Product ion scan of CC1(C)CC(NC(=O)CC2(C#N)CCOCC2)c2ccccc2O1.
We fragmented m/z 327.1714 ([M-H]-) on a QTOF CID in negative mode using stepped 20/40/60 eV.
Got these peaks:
93.0349 22 C6H5O-
118.0305 32 C7H4NO-
120.0458 77 C7H6NO-
167.0823 8 C8H11N2O2-
270.1509 7 C17H20NO2-
271.1094 41 C15H15N2O3-
300.1601 5 C18H22NO3-
327.1721 100 C19H23N2O3-
